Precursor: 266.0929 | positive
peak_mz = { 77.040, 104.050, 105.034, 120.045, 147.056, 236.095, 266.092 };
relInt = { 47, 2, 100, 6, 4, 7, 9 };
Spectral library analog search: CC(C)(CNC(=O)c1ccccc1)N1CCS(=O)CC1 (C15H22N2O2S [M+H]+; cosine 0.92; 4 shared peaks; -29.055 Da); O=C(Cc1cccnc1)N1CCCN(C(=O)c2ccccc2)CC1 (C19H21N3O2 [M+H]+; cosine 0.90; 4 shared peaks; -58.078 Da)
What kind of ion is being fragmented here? [M+H]+
Candidate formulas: C15H11N3O2 (+1.9 ppm), C12H15ClF3N (+4.2 ppm), C14H16ClNO2 (-5.0 ppm); 22 CHNOPSFCl formulas within 10 ppm
Empirical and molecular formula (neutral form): C15H11N3O2
What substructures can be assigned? amide; benzene ring
Predicted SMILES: O=C(Nc1nonc1-c1ccccc1)c1ccccc1
Instrument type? Bruker timsTOF Pro 2
Which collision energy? stepped 20/40/60 eV
Collision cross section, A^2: 156.7
